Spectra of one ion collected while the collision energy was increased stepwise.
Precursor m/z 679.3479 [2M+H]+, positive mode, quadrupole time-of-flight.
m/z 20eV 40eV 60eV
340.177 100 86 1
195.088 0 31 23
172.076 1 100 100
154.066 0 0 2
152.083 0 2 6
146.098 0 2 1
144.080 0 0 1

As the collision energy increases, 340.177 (C18H22N5O2+) gives way to 172.076 (C11H10NO+) as the dominant ion.
1. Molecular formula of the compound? C18H21N5O2
2. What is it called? 5-[1-(1-ethyl-1H-indole-2-carbonyl)piperidin-4-yl]-2,3-dihydro-1H-1,2,4-triazol-3-one
3. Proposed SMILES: CCn1c(C(=O)N2CCC(c3nc(=O)[nH][nH]3)CC2)cc2ccccc21
